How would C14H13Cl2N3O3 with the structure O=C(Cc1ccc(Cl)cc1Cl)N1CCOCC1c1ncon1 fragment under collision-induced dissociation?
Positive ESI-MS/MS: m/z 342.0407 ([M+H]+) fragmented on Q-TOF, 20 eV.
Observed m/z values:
86.060 535
156.077 999
158.976 221
272.024 78
342.041 91
CCS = 171.8
